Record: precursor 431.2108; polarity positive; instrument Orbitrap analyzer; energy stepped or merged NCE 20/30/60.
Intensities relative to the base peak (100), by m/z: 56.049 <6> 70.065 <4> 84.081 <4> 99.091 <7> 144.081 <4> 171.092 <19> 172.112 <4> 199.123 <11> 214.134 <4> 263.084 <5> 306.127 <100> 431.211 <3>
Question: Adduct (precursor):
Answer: [M+H]+
Question: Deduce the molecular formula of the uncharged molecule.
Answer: C22H30N4O3S
Question: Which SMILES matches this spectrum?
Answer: CC1=C(c2ccccc2)S(=O)(=O)N=C1N1CCCN(C(=O)NC2CCCCC2)CC1
Question: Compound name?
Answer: N-CYCLOHEXYL-4-(4-METHYL-1,1-DIOXIDO-5-PHENYL-3-ISOTHIAZOLYL)-1,4-DIAZEPANE-1-CARBOXAMIDE
